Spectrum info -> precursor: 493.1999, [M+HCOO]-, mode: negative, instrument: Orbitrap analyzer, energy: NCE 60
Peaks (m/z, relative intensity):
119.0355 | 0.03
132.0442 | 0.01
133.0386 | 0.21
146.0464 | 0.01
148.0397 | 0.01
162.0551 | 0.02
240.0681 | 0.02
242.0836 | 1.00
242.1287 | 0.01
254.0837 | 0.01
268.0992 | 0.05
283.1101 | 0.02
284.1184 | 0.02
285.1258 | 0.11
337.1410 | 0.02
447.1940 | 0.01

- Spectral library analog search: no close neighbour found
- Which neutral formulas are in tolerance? C23H35ClF2O2S (+0.6 ppm), C24H25FN6O2 (-1.4 ppm), C19H28F4N6S (-3.4 ppm); 92 CHNOPSFCl formulas within 5 ppm
- Formula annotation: C24H25FN6O2
- Proposed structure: CC(C)Oc1ccc(C(=O)NCCn2ncc3c(NCc4ccc(F)cc4)ncnc32)cc1
